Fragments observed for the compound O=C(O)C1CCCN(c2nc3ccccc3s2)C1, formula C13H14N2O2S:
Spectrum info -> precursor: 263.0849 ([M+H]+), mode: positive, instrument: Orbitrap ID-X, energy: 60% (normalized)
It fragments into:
42.0337 / 14 C2H4N+; 53.0384 / 16 C4H5+; 67.0539 / 69 C5H7+;
94.0648 / 14 C6H8N+; 124.0213 / 10; 136.0213 / 28 C7H6NS+;
149.0290 / 14; 151.0321 / 11 C7H7N2S+; 152.0162 / 68;
162.0369 / 16 C9H8NS+; 163.0322 / 49 C8H7N2S+; 175.0324 / 9 C9H7N2S+;
177.0477 / 18 C9H9N2S+; 189.0478 / 100 C10H9N2S+; 217.0793 / 14 C12H13N2S+;
227.0636 / 15 C13H11N2S+
